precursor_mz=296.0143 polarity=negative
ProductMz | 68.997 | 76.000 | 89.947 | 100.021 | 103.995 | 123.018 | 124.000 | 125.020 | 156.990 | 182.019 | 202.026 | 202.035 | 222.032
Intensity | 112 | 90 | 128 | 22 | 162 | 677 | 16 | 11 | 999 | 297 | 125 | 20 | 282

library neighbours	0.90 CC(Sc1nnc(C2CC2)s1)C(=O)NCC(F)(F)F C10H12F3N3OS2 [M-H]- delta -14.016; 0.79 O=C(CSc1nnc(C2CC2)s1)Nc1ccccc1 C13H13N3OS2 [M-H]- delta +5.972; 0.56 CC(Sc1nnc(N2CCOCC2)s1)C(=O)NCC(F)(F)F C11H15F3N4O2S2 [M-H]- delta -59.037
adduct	[M-H]-
candidate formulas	C9H10F3N3OS2 (-0.5 ppm), C9H10F2NO6P (+0.7 ppm), C14H4F5NO (+0.9 ppm), C14H7F4NS (-6.6 ppm); 57 CHNOPSFCl formulas within 10 ppm
formula	C9H10F3N3OS2
smiles	C1(c2nnc(SCC(=O)NCC(F)(F)F)s2)CC1
instrument	Bruker timsTOF Pro 2
collision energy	40 eV
ccs	160.9
